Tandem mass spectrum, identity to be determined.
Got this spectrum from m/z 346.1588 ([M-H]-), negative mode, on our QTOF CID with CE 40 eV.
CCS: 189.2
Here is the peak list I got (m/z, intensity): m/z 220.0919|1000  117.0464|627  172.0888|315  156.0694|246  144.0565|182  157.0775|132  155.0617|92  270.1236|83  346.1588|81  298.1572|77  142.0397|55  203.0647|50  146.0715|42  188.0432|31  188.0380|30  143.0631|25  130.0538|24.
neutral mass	347.1667
precursor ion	C18H24N3O2S-
fragments	270.1236 C15H16N3O2-; 220.0919 C11H14N3S-; 172.0888 C10H10N3-; 157.0775 C10H9N2-; 156.0694 C10H8N2-; 155.0617 C10H7N2-; 144.0565 C8H6N3-; 117.0464 C7H5N2-
formula	C18H25N3O2S
rdbe	8
groups	amide; thioether; benzene ring; imidazole
smiles	CSCCC(NC(=O)CCC1CCCO1)c1nc2ccccc2[nH]1
